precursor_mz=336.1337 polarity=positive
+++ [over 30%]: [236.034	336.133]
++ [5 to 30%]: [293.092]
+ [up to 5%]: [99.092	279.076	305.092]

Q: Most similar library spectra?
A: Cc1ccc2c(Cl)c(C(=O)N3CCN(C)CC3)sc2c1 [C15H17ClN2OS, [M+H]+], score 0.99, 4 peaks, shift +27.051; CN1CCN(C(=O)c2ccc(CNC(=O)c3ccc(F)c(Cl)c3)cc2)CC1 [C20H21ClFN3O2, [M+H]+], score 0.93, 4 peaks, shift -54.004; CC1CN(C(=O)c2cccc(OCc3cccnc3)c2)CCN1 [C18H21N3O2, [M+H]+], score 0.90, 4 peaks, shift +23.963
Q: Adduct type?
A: [M+H]+
Q: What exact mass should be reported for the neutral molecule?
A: 335.1257
Q: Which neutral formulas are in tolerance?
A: C14H17F4N3O2 (+2.2 ppm), C8H23Cl2N7O3 (+7.4 ppm), C9H20F3N5O3S (+7.5 ppm), C11H21F4N3O2S (-7.9 ppm), C10H24Cl2FN5O2 (-8.0 ppm); 59 CHNOPSFCl formulas within 10 ppm
Q: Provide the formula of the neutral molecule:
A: C14H17F4N3O2
Q: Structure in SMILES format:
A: CN1CCN(C(=O)c2ccc(OCC(F)(F)C(F)F)nc2)CC1
Q: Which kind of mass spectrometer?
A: Bruker timsTOF Pro 2
Q: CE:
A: 20 eV
Q: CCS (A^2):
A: 183.8
